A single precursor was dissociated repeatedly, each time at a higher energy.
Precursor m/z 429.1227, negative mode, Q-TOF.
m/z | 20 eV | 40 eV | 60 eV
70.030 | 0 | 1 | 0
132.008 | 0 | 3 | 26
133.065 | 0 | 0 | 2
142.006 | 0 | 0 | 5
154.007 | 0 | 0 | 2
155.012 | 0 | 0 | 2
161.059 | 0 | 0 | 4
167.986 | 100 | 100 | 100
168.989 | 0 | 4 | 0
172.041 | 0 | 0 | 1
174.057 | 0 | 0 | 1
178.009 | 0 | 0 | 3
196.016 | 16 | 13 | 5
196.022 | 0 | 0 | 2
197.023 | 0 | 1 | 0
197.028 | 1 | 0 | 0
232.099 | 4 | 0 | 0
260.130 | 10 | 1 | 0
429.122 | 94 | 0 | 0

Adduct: [M-H]-
Formula: C22H23ClN2O5
Smiles: CCOc1cc2c(cc1CNC(=O)CCn1c(=O)oc3cc(Cl)ccc31)OC(C)C2
